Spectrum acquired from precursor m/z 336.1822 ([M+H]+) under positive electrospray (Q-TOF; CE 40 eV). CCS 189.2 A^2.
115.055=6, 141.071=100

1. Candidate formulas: C19H21N5O (+0.9 ppm), C18H25NO5 (+4.9 ppm), C13H23F2N5O3 (-5.9 ppm), C11H22FN7O4 (+9.5 ppm); 29 CHNOPSFCl formulas within 10 ppm
2. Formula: C19H21N5O
3. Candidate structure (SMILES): c1nnnn1CC(=O)N(Cc1cccc2ccccc12)C1CCCC1
